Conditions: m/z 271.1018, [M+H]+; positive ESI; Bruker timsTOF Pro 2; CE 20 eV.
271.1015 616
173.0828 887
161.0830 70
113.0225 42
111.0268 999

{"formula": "C14H14N4S", "fragments": "173.0828 C9H9N4+; 161.0830 C8H9N4+; 111.0268 C6H7S+", "groups": "aniline nitrogen; benzene ring; thiophene", "smiles": "c1c(NCc2ccc(C)s2)cccc1-c1nnc[nH]1"}
